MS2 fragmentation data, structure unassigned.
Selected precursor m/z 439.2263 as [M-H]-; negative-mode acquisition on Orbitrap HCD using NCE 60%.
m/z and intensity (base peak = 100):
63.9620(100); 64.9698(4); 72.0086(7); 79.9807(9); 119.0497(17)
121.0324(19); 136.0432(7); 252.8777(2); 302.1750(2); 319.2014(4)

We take [M-H]-, so the intact neutral weighs 439.2263 + 1.0073 = 440.2336 Da.
Formula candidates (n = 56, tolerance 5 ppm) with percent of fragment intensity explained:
C17H37ClN6O3S -0.1 ppm, 89%
C16H37N6O4PS +0.3 ppm, 99%
C15H33FN8O4S +1.4 ppm, 99%
C22H36N2O5S -2.1 ppm, 99%
Rather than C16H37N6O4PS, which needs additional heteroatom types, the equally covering C22H36N2O5S is selected (-2.1 ppm, RDBE 6).
How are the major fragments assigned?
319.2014 C18H27N2O3-, loss of C4H8O2S
136.0432 C4H10NO2S-, loss of C18H25NO3
121.0324 C4H9O2S-, loss of C18H26N2O3
119.0497 C8H7O-, loss of C14H28N2O4S
79.9807 H2NO2S-, loss of C22H33NO3
72.0086 C2H2NO2-, loss of C20H33NO3S
64.9698 HO2S-, loss of C22H34N2O3
63.9620 O2S-, loss of C22H35N2O3
Assign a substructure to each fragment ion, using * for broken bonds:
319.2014 *NC(Cc1ccc(OCCCCC2CCNCC2)cc1)C(=O)O
136.0432 *NS(=O)(=O)CCCC
121.0324 *S(=O)(=O)CCCC
79.9807 *NS(*)(=O)=O
Spectrum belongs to tirofiban (C22H36N2O5S); structure given as CCCCS(=O)(=O)NC(Cc1ccc(OCCCCC2CCNCC2)cc1)C(=O)O.
